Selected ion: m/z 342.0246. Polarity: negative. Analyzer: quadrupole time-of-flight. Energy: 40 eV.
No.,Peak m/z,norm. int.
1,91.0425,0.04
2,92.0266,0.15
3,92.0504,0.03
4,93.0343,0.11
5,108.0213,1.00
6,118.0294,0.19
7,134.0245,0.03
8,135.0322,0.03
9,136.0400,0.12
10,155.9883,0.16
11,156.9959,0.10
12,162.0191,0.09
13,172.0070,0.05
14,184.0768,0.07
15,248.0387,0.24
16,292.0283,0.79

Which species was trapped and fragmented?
[M-H]-
Neutral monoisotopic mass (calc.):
343.0326
Interpret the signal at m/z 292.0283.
C13H10NO5S-
MolecularFormula:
C14H11F2NO5S
Equivalents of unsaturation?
9
Groups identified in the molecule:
carboxylic acid, aniline nitrogen, sulfonamide, benzene ring
Elucidated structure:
O=C(O)c1cccc(NS(=O)(=O)c2ccccc2OC(F)F)c1
What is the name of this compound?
3-[2-(difluoromethoxy)benzenesulfonamido]benzoic acid
